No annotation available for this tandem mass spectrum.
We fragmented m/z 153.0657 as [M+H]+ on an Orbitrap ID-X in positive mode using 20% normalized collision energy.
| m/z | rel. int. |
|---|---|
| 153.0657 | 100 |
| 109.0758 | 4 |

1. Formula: C7H8N2O2
2. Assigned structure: O=C(O)c1cnc2n1CCC2
